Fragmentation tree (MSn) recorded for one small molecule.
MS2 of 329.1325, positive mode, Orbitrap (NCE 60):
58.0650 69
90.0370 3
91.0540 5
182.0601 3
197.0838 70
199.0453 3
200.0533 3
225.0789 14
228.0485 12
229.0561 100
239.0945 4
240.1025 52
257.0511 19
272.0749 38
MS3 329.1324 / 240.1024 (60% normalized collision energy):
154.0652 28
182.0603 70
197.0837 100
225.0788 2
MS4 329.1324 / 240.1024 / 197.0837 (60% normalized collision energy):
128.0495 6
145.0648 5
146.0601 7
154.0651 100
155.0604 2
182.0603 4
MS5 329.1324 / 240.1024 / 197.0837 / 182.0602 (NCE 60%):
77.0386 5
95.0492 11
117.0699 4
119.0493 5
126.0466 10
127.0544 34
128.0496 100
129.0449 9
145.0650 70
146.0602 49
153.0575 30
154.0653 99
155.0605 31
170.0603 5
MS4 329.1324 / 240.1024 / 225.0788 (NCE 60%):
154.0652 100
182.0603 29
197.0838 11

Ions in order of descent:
C18H21N2O2S+, minus C3H7NS gives C15H14NO2+, minus C2H3O gives C13H11NO+, minus CH3 gives C12H8NO+
C18H21N2O2S+, minus C3H7NS gives C15H14NO2+, minus CH3 gives C14H11NO2+
adduct	[M+H]+
formula	C18H20N2O2S
class	Benzoquinolines
smiles	COc1ccc2nc3ccc(OC)cc3c(SCCCN)c2c1
